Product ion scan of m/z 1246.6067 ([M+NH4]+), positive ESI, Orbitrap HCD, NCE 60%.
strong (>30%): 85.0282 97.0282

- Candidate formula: C56H92O29
- Determine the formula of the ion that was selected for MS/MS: C56H96NO29+
- What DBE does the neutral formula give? 11
- NP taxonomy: Terpenoids / Steroids / Spirostane steroids
- Name: Digitonin
- Structural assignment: CC1CCC2(OC1)OC1C(O)C3C4CCC5CC(OC6OC(CO)C(OC7OC(CO)C(O)C(OC8OCC(O)C(O)C8O)C7OC7OC(CO)C(O)C(OC8OC(CO)C(O)C(O)C8O)C7O)C(O)C6O)C(O)CC5(C)C4CCC3(C)C1C2C
